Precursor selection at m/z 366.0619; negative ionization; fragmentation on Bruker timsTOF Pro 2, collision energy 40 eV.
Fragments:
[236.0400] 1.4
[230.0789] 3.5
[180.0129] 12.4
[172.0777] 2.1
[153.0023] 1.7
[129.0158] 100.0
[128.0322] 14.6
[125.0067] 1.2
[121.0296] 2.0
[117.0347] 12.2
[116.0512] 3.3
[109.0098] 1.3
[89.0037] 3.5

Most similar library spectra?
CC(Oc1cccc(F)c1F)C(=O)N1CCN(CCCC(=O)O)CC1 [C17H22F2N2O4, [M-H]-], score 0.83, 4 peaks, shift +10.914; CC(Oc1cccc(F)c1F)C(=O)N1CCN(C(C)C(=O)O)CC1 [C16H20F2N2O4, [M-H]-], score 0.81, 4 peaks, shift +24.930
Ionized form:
[M-H]-
Monoisotopic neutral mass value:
367.0690
Molecular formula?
C17H15F2NO4S
Deduce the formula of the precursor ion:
C17H14F2NO4S-
Main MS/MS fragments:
230.0789 C14H10F2N-, 180.0129 C8H6NO2S-, 129.0158 C6H3F2O-, 117.0347 C8H5O-, 89.0037 C6HO-
Give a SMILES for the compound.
CC(Oc1ccc(F)c(F)c1)C(=O)NC1CS(=O)(=O)c2ccccc21
What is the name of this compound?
2-(3,4-difluorophenoxy)-N-(1,1-dioxo-2,3-dihydro-1lambda6-benzothiophen-3-yl)propanamide
